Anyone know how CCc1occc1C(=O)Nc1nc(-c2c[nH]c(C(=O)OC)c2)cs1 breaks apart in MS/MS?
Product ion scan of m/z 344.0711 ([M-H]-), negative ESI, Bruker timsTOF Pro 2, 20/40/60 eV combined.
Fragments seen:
#Ion m/z | abundance
344.0716 | 100
312.0450 | 87
285.0338 | 3
222.0334 | 6
215.9871 | 4
195.0230 | 8
190.0076 | 41
188.9990 | 3
187.9921 | 3
163.0513 | 14
162.9967 | 9
162.0130 | 7
157.0279 | 6
135.0023 | 4
